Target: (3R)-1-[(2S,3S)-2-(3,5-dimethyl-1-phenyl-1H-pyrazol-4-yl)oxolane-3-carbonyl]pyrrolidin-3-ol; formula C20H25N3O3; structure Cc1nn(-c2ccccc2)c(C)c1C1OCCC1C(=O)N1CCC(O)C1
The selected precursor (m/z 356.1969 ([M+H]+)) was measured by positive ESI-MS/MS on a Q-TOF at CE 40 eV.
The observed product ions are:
+++ [30-100%]: 114.055 [C5H8NO2+], 356.198 [C20H26N3O3+] | ++ [5-30%]: 86.024 [C3H4NO2+], 185.108 [C12H13N2+], 201.103 [C12H13N2O+], 199.087 [C12H11N2O+], 173.108 [C11H13N2+], 269.130 [C16H17N2O2+] | + [0-5%]: 243.149 [C15H19N2O+], 71.050 [C4H7O+], 69.034 [C4H5O+], 70.065 [C4H8N+]
